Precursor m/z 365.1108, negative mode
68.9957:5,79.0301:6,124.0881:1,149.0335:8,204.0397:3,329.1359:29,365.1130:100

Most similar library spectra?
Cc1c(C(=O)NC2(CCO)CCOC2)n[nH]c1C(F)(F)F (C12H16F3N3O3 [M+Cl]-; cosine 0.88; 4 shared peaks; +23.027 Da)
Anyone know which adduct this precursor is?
[M+Cl]-
Formulas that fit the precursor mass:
C13H17F3N6O (-0.6 ppm), C8H23FN8OS2 (-1.9 ppm), C18H19F5 (+2.1 ppm), C12H24F2N2O4S (-3.3 ppm), C13H28FO4PS (-4.8 ppm); 29 CHNOPSFCl formulas within 5 ppm
Formula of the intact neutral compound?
C13H17F3N6O
Peak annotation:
329.1359 C13H16F3N6O-, 149.0335 C5H4F3N2-, 79.0301 C4H3N2-, 68.9957 CF3-
What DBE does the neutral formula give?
7
Compound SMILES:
CCc1nn(C)cc1NC(=O)NCc1cc(C(F)(F)F)nn1C
Which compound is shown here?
3-(3-ethyl-1-methyl-1H-pyrazol-4-yl)-1-{[1-methyl-3-(trifluoromethyl)-1H-pyrazol-5-yl]methyl}urea
Which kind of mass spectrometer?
Orbitrap ID-X, MSn scans merged into one pseudo-MS2
CE:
NCE 15/20/40/60 merged
